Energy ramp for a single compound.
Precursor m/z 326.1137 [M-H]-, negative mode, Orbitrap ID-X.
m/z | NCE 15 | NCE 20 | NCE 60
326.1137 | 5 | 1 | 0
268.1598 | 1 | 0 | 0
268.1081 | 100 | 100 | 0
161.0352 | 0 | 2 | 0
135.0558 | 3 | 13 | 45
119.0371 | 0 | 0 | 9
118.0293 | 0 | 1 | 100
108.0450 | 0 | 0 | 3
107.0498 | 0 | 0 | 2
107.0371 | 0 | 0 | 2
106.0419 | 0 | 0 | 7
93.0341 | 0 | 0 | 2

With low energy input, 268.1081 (C15H14N3O2-) is the prominent product ion; with high energy input, 118.0293 (C7H4NO-) is.
Assigned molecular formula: C17H17N3O4. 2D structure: Cc1ccc(NC(=O)NN=Cc2ccc(OCC(=O)O)cc2)cc1. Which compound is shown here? {4-[(E)-{2-[(4-methylphenyl)carbamoyl]hydrazinylidene}methyl]phenoxy}acetic acid.
